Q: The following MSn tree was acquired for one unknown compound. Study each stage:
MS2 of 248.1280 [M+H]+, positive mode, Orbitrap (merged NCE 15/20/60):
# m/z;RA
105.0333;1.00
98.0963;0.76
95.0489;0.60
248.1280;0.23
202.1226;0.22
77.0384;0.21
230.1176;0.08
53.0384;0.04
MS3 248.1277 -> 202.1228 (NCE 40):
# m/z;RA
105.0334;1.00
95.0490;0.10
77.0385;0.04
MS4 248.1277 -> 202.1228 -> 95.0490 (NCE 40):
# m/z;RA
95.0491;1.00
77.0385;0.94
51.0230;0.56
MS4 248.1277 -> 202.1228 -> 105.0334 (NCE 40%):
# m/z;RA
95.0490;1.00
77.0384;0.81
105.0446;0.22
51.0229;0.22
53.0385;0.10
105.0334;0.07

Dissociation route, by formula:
C14H18NO3+ -(CH2O2)-> C13H16NO+ -(C7H9N)-> C6H7O+
C14H18NO3+ -(CH2O2)-> C13H16NO+ -(C6H11N)-> C7H5O+
1. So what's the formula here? C14H17NO3
2. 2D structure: CC1(C(=O)O)CCCCN1C(=O)c1ccccc1
